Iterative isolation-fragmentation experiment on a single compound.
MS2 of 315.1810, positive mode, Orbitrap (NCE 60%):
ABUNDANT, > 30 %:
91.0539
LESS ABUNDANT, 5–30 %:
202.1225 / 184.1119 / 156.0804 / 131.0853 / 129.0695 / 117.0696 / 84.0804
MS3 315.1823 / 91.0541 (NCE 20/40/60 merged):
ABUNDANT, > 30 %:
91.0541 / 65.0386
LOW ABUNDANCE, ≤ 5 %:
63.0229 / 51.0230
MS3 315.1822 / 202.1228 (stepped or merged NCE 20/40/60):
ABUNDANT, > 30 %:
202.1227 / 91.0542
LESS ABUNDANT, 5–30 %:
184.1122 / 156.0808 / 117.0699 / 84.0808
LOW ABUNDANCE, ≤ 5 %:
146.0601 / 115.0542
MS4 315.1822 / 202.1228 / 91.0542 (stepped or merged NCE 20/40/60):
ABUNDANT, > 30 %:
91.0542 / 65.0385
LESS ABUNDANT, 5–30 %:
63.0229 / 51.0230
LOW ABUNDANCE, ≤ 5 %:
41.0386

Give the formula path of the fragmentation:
C17H23N4O2+, minus C10H16N4O2 gives C7H7+
C17H23N4O2+, minus C4H7N3O gives C13H16NO+, minus C6H9NO gives C7H7+
Adduct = [M+H]+
Formula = C17H22N4O2
Smiles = Cc1noc(CNC(=O)N2CCCCC2Cc2ccccc2)n1
